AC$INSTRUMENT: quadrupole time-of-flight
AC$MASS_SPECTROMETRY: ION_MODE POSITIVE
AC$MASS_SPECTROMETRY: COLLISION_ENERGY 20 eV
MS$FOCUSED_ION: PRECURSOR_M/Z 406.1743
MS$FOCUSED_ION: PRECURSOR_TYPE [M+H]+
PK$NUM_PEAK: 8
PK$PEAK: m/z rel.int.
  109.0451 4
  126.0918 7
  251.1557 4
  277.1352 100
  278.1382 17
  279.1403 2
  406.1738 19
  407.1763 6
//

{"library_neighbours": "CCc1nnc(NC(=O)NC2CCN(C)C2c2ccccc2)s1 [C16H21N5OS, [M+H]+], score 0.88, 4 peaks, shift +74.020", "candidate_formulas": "C18H23F4N3O3 (-1.3 ppm), C21H22F3N3O2 (+1.5 ppm), C10H25ClFN9O5 (+4.7 ppm), C13H27ClF3N7S (-4.7 ppm), C12H28FN5O7S (-5.7 ppm); 117 CHNOPSFCl formulas within 10 ppm", "formula": "C21H22F3N3O2", "precursor_ion": "C21H23F3N3O2+", "rdbe": "11", "smiles": "O=C(CC1CCCN(C(=O)Nc2ccc(F)c(F)c2)C1)NCc1ccc(F)cc1"}
